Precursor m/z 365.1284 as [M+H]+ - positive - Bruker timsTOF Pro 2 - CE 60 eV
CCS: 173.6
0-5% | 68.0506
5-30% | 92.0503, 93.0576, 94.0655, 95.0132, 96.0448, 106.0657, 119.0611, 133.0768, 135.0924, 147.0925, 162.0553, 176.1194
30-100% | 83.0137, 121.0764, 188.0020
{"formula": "C16H20N4O4S", "smiles": "CNS(=O)(=O)c1cc(C(=O)N2CCN(c3cnccc3C)CC2)co1"}
